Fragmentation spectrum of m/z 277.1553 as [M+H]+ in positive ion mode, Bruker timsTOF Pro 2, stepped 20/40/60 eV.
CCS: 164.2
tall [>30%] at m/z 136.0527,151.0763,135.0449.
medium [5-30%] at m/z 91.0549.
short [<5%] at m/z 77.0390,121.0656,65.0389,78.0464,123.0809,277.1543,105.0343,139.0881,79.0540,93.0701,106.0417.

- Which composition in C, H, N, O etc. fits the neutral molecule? C15H20N2O3
- Which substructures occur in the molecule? methoxy, aniline nitrogen, benzene ring
- What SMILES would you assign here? COc1cccc(CNc2cc(C(C)C)on2)c1OC
- Title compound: N-[(2,3-dimethoxyphenyl)methyl]-5-(propan-2-yl)-1,2-oxazol-3-amine
